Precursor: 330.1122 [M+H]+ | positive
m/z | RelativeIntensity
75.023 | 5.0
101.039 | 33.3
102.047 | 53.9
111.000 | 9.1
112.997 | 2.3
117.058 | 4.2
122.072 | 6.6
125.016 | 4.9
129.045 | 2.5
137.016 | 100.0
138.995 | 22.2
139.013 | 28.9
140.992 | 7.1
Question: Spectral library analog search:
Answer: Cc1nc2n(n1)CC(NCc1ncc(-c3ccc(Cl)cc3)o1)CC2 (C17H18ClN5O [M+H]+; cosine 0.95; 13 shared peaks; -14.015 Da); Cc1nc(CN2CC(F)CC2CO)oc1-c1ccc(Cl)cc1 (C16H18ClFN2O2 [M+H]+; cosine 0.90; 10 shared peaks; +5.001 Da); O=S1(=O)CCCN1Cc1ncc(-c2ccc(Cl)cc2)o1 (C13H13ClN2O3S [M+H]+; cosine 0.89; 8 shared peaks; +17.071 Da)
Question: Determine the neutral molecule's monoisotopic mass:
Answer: 329.1043
Question: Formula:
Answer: C16H16ClN5O
Question: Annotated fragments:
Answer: 125.016 C7H6Cl+, 122.072 C6H8N3+, 117.058 C8H7N+, 111.000 C6H4Cl+, 75.023 C6H3+
Question: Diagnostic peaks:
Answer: 125.016 = chlorobenzyl
Question: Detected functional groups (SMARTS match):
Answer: secondary amine, benzene ring, aryl chloride
Question: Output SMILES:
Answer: Clc1ccc(-c2cnc(CNC3CCc4ncnn4C3)o2)cc1
Question: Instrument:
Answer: Bruker timsTOF Pro 2
Question: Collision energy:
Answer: 60 eV
Question: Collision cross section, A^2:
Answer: 184.9
